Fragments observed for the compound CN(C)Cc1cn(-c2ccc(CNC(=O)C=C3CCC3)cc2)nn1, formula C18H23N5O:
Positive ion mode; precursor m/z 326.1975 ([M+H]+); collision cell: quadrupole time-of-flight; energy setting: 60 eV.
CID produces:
# >30%
115.055 142.066
# 5-30%
89.039 116.054 130.065 141.058
# <5%
77.039 91.054 95.050 106.066 118.066 133.077 140.050 144.081
CCS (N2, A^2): 199.5
